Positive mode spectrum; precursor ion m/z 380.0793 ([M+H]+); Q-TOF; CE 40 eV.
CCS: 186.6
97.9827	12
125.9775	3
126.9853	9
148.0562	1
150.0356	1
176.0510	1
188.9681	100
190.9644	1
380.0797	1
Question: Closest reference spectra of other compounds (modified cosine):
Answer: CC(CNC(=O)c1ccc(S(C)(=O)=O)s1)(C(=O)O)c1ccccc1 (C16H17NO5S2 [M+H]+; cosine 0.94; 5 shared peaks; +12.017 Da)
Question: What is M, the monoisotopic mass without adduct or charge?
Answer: 379.0712
Question: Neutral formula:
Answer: C18H18FNO3S2
Question: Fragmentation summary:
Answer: 188.9681 C6H5O3S2+
Question: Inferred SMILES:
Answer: CS(=O)(=O)c1ccc(C(=O)N2CC3(CCCC3)c3cccc(F)c32)s1
